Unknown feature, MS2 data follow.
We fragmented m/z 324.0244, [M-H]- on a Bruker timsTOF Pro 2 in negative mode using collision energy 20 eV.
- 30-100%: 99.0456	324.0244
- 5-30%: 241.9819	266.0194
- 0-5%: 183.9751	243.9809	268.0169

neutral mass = 325.0314
precursor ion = C14H15BrNO3-
formula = C14H16BrNO3
rdbe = 7
smiles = Cc1cc(NC(=O)COC(=O)C2CC2C)ccc1Br
